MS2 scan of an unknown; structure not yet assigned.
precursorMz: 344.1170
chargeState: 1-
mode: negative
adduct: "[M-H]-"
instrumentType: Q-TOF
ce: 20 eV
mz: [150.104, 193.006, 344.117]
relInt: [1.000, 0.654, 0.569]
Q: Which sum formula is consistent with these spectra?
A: C18H20ClN3O2
Q: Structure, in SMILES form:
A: O=C(Cc1cc(Cl)cc2c1OCC2)N1CCCC(c2ncc[nH]2)C1
